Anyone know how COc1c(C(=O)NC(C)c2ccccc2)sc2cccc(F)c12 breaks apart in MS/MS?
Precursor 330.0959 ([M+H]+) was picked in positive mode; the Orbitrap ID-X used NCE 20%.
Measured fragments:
105.0701 (49, C8H9+), 209.0079 (47, C10H6FO2S+), 226.0345 (100, C10H9FNO2S+), 330.0972 (11, C18H17FNO2S+)
